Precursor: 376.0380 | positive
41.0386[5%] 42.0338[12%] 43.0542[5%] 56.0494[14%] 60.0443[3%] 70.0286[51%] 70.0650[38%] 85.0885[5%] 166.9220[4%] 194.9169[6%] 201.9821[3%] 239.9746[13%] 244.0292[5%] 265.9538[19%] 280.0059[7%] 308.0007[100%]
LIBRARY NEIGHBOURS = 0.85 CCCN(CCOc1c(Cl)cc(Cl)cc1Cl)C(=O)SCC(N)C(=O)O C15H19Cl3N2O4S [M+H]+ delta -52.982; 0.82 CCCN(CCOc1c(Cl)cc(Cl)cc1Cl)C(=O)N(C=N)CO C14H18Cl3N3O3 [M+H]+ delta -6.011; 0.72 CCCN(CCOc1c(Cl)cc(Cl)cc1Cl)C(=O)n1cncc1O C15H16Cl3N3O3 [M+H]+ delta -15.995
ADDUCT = [M+H]+
NEUTRAL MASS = 375.0308
FORMULA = C15H16Cl3N3O2
FRAGMENTS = 308.0007 C12H13Cl3NO2+; 265.9538 C9H7Cl3NO2+; 239.9746 C8H9Cl3NO+; 70.0650 C4H8N+; 56.0494 C3H6N+
SMILES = C(CN(CCC)C(=O)n1ccnc1)Oc1c(Cl)cc(Cl)cc1Cl
NAME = Prochloraz
INSTRUMENT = Orbitrap ID-X
COLLISION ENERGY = NCE 15/20/60 merged
